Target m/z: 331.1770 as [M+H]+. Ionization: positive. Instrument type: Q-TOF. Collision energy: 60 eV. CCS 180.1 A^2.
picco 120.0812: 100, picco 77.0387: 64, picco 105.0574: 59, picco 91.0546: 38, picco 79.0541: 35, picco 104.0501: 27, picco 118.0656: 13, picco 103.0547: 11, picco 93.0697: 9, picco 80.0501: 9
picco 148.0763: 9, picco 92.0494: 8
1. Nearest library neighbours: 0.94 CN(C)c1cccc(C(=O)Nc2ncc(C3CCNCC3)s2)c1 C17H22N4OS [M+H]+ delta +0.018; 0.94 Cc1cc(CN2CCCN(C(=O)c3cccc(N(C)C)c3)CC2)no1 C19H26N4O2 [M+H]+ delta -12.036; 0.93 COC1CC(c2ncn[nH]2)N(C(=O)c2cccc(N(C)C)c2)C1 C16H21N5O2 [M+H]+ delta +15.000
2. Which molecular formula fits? C17H22N4O3
3. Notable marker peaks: 77.0387 = phenyl
4. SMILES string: Cc1noc(C2(NC(=O)c3cccc(N(C)C)c3)CCOCC2)n1
